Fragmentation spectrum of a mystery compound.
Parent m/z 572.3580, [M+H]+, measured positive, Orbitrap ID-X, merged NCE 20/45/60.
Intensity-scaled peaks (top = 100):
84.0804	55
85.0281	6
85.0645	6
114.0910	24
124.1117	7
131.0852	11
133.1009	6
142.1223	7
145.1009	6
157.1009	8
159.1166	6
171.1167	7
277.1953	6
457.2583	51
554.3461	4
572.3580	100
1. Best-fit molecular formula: C33H49NO7
2. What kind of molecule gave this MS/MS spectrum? Benzenoids > Fluorenes
3. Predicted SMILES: Cc1c(C(C)C2NCC(C)CC2O)ccc2c1CC1C2CC=C2CC(OC3OC(CO)C(O)C(O)C3O)CCC21C
4. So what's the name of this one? Veratrosine
5. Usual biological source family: Melanthiaceae
